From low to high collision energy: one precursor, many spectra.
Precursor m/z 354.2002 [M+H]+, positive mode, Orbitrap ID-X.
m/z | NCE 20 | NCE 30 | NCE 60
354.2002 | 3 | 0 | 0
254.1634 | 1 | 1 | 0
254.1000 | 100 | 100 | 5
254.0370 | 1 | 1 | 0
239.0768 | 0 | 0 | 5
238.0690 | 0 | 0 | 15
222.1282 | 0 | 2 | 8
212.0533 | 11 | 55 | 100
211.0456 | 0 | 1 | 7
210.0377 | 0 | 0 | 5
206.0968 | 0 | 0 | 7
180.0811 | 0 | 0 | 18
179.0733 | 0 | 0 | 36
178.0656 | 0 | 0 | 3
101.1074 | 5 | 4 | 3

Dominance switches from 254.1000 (C16H16NS+) to 212.0533 (C13H10NS+) across the collision energy range.
FRAGMENTS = 254.1000 C16H16NS+, 238.0690 C15H12NS+, 212.0533 C13H10NS+
FORMULA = C21H27N3S
SMILES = CC(C)c1ccc2c(c1)C(N1CCN(C)CC1)Cc1cccnc1S2
NAME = 8-isopropyl-6-(4-methyl-1-piperazinyl)-5,6-dihydro[1]benzothiepino[2,3-b]pyridine
